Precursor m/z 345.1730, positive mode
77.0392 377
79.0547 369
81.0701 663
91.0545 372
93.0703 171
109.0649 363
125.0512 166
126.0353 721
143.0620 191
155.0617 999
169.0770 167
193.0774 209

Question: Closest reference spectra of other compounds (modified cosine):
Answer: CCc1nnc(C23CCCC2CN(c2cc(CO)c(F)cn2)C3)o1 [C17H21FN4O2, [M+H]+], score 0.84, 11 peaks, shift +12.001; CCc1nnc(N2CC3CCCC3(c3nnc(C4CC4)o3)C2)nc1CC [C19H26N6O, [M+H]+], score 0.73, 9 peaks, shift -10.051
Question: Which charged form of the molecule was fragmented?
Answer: [M+H]+
Question: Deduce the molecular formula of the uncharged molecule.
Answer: C18H21FN4O2
Question: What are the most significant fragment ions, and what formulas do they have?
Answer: 155.0617 C7H8FN2O+, 126.0353 C6H5FNO+, 81.0701 C6H9+
Question: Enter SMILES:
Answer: OCc1cc(N2CC3CCCC3(c3nnc(C4CC4)o3)C2)ncc1F
Question: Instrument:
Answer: Bruker timsTOF Pro 2
Question: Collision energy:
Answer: 60 eV
Question: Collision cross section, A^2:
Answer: 183.4
